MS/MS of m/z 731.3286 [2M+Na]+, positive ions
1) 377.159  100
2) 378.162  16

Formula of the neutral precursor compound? C19H22N4O3. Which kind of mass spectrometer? Bruker timsTOF Pro 2. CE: 40 eV. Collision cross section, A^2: 260.2.
